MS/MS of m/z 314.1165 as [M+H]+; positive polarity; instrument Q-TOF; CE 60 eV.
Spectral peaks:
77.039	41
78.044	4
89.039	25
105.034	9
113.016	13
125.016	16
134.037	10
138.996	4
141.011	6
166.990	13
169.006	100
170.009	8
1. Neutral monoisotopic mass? 313.1081
2. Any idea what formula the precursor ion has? C15H21ClNO4+
3. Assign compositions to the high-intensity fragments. 169.006 C8H6ClO2+; 89.039 C7H5+; 77.039 C6H5+
4. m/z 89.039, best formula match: C7H5+
5. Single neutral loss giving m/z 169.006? C7H15NO2
6. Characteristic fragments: 125.016 = chlorobenzyl; 105.034 = benzoyl; 77.039 = phenyl
7. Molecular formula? C15H20ClNO4
8. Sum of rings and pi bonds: 6
9. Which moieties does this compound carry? carboxylic acid, methoxy, tertiary amine, benzene ring, morpholine, aryl chloride
10. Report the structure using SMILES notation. c1(C(=O)O)cccc(Cl)c1CN1CCOC(C)(COC)C1
